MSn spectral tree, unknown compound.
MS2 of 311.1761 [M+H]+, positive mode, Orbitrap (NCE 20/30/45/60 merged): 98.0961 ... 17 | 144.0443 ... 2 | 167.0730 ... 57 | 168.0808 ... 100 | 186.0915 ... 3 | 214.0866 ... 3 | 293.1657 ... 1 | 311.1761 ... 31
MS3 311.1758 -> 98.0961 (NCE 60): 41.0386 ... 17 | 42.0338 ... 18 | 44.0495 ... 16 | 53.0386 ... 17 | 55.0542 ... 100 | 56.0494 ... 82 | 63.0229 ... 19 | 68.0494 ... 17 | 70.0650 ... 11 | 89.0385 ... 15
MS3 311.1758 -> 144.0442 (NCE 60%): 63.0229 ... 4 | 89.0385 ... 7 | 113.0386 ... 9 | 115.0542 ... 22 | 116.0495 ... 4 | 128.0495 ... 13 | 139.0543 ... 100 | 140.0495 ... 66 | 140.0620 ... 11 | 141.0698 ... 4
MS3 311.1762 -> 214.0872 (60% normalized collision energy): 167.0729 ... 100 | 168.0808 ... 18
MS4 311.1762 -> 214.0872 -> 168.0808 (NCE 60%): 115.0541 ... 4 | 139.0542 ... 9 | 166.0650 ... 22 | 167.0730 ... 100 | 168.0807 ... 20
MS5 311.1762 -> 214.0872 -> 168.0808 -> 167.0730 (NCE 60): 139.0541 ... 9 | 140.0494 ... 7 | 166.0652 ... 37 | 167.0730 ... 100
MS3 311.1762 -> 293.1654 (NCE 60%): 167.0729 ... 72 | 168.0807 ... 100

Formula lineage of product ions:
C19H23N2O2+ -(C13H11NO2)-> C6H12N+
C19H23N2O2+ -(H2O)-> C19H21N2O+
FORMULA: C19H22N2O2
NAME: rac-(3R,6R)-1-(3-cyclopropylquinoline-2-carbonyl)-6-methylpiperidin-3-ol
SMILES: C1CC(O)CN(C(=O)c2nc3ccccc3cc2C2CC2)C1C
